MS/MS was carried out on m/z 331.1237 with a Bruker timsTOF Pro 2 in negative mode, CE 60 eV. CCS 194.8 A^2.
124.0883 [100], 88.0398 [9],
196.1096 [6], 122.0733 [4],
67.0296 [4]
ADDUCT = [M-H]-
FORMULA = C16H20N4O2S
PRECURSOR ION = C16H19N4O2S-
FRAGMENTS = 88.0398 C3H6NO2-
SMILES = COCC(=O)N1CCC(Nc2nc(-c3ccccc3)ns2)CC1
